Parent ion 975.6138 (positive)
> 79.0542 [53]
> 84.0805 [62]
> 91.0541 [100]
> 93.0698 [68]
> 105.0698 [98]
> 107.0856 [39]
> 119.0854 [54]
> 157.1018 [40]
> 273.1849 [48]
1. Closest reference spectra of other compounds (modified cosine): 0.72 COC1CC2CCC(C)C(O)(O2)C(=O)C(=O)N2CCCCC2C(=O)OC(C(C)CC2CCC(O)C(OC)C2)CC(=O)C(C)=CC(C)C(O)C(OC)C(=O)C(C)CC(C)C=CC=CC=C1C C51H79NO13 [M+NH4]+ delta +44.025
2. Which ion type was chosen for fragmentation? [M+NH4]+
3. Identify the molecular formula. C53H83NO14
4. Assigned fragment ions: 84.0805 C5H10N+
5. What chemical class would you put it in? Phenylpropanoids and polyketides > Macrolide lactams
6. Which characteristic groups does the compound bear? lactone, lactam, ketone, alcohol, methoxy, piperidine
7. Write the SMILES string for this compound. O=C1CC(C(C)CC2CCC(OCCO)C(OC)C2)OC(=O)C2CCCCN2C(=O)C(=O)C2(O)OC(CCC2C)CC(OC)C(C)=CC=CC=CC(C)CC(C)C(=O)C(OC)C(O)C(C)=CC1C
8. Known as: 001, RAD
9. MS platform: Orbitrap ID-X
10. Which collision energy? NCE 15/20/60 merged
